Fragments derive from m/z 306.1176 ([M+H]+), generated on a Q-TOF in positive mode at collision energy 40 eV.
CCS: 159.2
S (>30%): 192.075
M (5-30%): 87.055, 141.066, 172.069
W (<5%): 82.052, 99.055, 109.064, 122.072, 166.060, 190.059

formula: C11H14F3N5O2
smiles: CC(Nc1ccn(CC(F)(F)F)n1)C(=O)N1CCNC1=O
